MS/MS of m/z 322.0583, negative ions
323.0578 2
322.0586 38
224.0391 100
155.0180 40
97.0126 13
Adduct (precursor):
[M-H]-
What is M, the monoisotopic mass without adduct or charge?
323.0650
Which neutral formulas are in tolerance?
C15H17NO3S2 (+1.8 ppm), C12H16ClF2N3OS (-4.6 ppm), C15H12ClF2N3O (+5.8 ppm); 72 CHNOPSFCl formulas within 10 ppm
Formula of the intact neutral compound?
C15H17NO3S2
Precursor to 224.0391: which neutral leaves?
C5H6S
List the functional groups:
amide, sulfone, benzene ring, thiophene
Structural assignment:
N(C(=O)c1ccc(C)s1)C(C)c1ccc(S(C)(=O)=O)cc1
Instrument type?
Bruker timsTOF Pro 2
Energy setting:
20 eV
Collision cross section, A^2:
181.6
